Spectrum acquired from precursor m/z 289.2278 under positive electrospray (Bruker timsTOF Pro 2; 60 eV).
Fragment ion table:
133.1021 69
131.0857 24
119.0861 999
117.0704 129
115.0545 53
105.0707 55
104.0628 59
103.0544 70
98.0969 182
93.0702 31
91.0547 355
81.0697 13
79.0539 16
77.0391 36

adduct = [M+H]+
neutral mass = 288.2202
precursor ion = C18H29N2O+
formula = C18H28N2O
rdbe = 6
smiles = CNCC1CCCN(C(=O)CCc2ccc(C)cc2C)C1
